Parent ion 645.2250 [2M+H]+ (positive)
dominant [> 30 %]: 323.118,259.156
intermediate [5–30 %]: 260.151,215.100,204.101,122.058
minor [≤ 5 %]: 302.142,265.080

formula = C14H18N4O3S
smiles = COc1ccc(CS(=O)(=O)c2nnc3n2CCCCC3)cn1
name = 2-methoxy-5-({5H,6H,7H,8H,9H-[1,2,4]triazolo[4,3-a]azepine-3-sulfonyl}methyl)pyridine
instrument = Bruker timsTOF Pro 2
collision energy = 20/40/60 eV combined
ccs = 240.3
